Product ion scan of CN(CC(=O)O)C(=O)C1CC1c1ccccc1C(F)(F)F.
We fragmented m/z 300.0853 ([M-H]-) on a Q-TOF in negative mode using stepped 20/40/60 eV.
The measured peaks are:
68.9953 14 CF3-
145.0269 21 C7H4F3-
186.0919 13 C12H12NO-
197.0591 7 C11H8F3-
211.0369 45
214.0487 9
256.0955 57 C13H13F3NO-
300.0852 100 C14H13F3NO3-
